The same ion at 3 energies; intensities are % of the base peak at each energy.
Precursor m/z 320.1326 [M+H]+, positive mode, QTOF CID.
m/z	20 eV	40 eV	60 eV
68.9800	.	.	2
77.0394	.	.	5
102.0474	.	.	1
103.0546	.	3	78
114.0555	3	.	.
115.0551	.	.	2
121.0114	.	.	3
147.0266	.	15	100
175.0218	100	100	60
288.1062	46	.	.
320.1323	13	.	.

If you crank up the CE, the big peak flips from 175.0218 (C10H7OS+) to 147.0266 (C9H7S+).
FRAGMENTS	288.1062 C16H18NO2S+; 175.0218 C10H7OS+; 147.0266 C9H7S+
FORMULA	C17H21NO3S
SMILES	COCCC1COCCN1C(=O)c1cc2cc(C)ccc2s1
